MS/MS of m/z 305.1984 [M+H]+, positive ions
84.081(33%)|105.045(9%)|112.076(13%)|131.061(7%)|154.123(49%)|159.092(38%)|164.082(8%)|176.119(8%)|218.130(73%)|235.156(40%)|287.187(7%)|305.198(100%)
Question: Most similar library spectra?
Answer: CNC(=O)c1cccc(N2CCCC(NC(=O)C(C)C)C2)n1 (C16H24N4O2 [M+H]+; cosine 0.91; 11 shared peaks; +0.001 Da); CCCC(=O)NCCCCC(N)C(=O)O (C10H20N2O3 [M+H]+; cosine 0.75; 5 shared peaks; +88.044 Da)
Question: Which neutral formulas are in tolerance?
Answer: C9H24N10S (+1.7 ppm), C16H24N4O2 (+3.9 ppm), C11H25ClN8 (+6.7 ppm), C11H22F2N8 (-8.0 ppm), C13H25F5N2 (-8.8 ppm); 14 CHNOPSFCl formulas within 10 ppm
Question: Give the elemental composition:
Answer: C16H24N4O2
Question: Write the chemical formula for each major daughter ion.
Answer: 235.156 C12H19N4O+, 218.130 C12H16N3O+, 154.123 C9H16NO+
Question: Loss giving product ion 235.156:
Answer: C4H6O
Question: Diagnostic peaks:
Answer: 84.081 = tetrahydropyridinium (piperidine type)
Question: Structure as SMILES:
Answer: CCCC(=O)NC1CCCN(c2cccc(C(=O)NC)n2)C1
Question: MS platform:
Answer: Bruker timsTOF Pro 2
Question: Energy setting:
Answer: 20/40/60 eV combined
Question: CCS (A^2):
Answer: 173.6
